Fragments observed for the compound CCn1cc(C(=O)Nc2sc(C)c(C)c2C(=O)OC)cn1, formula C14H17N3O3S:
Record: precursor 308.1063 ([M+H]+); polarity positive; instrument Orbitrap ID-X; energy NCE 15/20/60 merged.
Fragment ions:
95.0236(0.80),123.0549(1.00),276.0804(0.66),308.1068(0.13)
